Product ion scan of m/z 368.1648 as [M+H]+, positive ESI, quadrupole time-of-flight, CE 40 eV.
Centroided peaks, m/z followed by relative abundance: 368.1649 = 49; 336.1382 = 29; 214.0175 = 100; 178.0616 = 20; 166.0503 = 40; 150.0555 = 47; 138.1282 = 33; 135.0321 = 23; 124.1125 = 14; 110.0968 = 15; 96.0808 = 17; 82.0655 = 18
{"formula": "C17H25N3O4S", "smiles": "COC(=O)Nc1ccc(S(=O)(=O)N2CCC3(CCNCC3)CC2)cc1"}
